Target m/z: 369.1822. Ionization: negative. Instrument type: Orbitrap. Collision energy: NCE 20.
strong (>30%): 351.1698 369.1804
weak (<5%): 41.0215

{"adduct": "[M-H]-", "candidate_formulas": "C12H28FN6O4P (+0.3 ppm), C21H26N2O4 (+0.6 ppm), C14H23F5N6 (-2.6 ppm), C15H27N6O3P (+3.4 ppm), C15H35N2O2PS2 (+4.6 ppm); 30 CHNOPSFCl formulas within 5 ppm", "formula": "C21H26N2O4", "fragments": "351.1698 C21H23N2O3-", "rdbe": "10", "class": "Benzoxazinones", "groups": "lactam; phenol; alcohol; secondary amine; benzene ring", "smiles": "Cc1ccccc1CC(C)(C)NCC(O)c1ccc(O)c2c1OCC(=O)N2"}
